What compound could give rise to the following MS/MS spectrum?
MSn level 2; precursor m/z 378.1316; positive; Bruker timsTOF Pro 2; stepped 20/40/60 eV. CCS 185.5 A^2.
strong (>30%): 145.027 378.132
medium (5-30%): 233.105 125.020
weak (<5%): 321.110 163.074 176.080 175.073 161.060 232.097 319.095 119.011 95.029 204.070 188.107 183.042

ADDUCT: [M+H]+
NEUTRAL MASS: 377.1239
PRECURSOR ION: C20H19F3NO3+
FRAGMENTS: 233.105 C13H15NO3+, 145.027 C7H4F3+, 125.020 C7H3F2+
FORMULA: C20H18F3NO3
RDBE: 11
GROUPS: phenol, tertiary amine, benzene ring, aryl fluoride
SMILES: CCc1cc2c(CN(C)Cc3cc(F)c(F)c(F)c3)cc(=O)oc2cc1O
NAME: 6-ethyl-7-hydroxy-4-({methyl[(3,4,5-trifluorophenyl)methyl]amino}methyl)-2H-chromen-2-one
